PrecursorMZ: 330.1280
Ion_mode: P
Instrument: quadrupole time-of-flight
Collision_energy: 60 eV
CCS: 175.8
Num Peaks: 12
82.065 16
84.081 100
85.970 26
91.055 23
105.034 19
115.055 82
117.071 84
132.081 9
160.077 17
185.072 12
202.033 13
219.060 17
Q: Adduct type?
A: [M+H]+
Q: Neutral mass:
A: 329.1198
Q: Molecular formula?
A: C17H19N3O2S
Q: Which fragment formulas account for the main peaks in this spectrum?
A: 219.060 C11H11N2OS+, 85.970 C2NOS+, 84.081 C5H10N+
Q: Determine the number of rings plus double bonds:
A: 10
Q: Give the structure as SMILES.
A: Cc1c(-c2ccccc2)[nH]c(SC2CCCCNC2=O)nc1=O
